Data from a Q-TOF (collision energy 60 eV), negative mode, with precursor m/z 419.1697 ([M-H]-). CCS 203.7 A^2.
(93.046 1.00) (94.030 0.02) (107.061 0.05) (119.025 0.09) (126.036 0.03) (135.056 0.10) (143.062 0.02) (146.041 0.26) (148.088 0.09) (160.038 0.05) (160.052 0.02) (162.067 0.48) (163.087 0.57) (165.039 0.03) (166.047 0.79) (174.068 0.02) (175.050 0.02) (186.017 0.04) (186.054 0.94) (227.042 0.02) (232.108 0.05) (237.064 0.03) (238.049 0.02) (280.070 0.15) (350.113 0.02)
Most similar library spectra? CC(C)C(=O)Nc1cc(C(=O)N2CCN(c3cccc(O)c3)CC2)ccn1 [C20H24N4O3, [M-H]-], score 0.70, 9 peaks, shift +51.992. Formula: C21H23F3N4O2. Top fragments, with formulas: 186.054 C9H7F3N-; 166.047 C9H6F2N-; 163.087 C9H11N2O-; 162.067 C8H8N3O-; 148.088 C8H10N3-; 146.041 C9H5FN-; 135.056 C7H7N2O-; 93.046 C5H5N2-. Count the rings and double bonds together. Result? 11. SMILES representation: FC(F)(F)c1ccc(N2CCN(C(=O)c3ccnc(NC(=O)C(C)C)c3)CC2)cc1.
